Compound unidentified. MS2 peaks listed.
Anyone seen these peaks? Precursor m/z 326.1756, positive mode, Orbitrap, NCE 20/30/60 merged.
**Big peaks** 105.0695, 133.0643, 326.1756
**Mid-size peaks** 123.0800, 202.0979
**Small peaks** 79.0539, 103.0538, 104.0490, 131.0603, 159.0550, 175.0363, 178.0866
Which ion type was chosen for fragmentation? [M+H]+
Anyone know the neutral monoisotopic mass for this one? 325.1678
Assign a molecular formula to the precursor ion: C20H24NO3+
Suggest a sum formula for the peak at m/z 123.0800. C8H11O+
Which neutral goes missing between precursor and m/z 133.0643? C11H15NO2
Give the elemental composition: C20H23NO3
Putative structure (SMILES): COc1cc2c(cc1OC)CN(C(=O)c1cccc(C)c1C)CC2
What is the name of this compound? (6,7-dimethoxy-3,4-dihydroisoquinolin-2(1H)-yl)(2,3-dimethylphenyl)methanone
